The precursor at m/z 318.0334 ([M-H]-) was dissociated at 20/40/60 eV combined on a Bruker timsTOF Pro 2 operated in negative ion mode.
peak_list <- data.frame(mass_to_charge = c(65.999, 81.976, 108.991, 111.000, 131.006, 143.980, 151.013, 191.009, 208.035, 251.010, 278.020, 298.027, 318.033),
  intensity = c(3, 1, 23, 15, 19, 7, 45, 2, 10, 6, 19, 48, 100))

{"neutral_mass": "319.0402", "precursor_ion": "C12H8F4N3OS-", "fragments": "298.027 C12H7F3N3OS-, 278.020 C12H6F2N3OS-, 208.035 C9H7FN3S-, 108.991 C3F3O-", "neutral_losses": "FH (hydrogen fluoride) to 298.027", "formula": "C12H9F4N3OS", "rdbe": "8", "groups": "amide; benzene ring; trifluoromethyl; aryl fluoride", "smiles": "c1cc(F)ccc1Cc1nnc(NC(=O)CC(F)(F)F)s1", "name": "3,3,3-trifluoro-N-{5-[(4-fluorophenyl)methyl]-1,3,4-thiadiazol-2-yl}propanamide"}
